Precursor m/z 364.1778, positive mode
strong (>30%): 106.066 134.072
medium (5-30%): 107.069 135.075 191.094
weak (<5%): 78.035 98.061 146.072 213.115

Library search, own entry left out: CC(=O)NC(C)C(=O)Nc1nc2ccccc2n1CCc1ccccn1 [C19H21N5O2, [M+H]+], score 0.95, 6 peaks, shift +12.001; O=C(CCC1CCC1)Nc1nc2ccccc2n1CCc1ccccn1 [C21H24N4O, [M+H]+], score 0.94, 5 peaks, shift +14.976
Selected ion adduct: [M+H]+
Formulas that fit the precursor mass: C17H22FN5O3 (-0.4 ppm), C16H30Cl2F3N (-0.6 ppm), C20H21N5O2 (+2.7 ppm), C15H21F4N5O (+6.3 ppm); 55 CHNOPSFCl formulas within 10 ppm
Molecular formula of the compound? C20H21N5O2
Peak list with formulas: 191.094 C9H11N4O+, 134.072 C7H8N3+, 106.066 C7H8N+
Structural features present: amide; benzene ring; pyridine; imidazole
Structural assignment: O=C(CNC(=O)C1CC1)Nc1nc2ccccc2n1CCc1ccccn1
MS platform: Bruker timsTOF Pro 2
CE: 40 eV
CCS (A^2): 183.6
